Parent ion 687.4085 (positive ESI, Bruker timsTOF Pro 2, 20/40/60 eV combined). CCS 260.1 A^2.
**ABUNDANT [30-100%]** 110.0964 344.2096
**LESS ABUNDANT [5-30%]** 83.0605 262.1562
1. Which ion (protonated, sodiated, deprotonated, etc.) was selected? [2M+H]+
2. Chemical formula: C18H25N5O2
3. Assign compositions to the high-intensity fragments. 344.2096 C18H26N5O2+, 110.0964 C7H12N+, 83.0605 C4H7N2+
4. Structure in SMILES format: CN1CCCC(CNC(=O)c2cc(C3CC3)no2)C1c1cncn1C
